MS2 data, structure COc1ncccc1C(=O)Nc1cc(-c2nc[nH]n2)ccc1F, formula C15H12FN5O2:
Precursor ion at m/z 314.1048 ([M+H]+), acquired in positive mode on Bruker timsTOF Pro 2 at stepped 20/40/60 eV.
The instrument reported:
{"data": {"78.0348": 20, "80.0504": 8, "106.0295": 4, "108.0451": 5, "122.0245": 3, "136.0398": 100, "193.0891": 9, "314.1054": 51}}
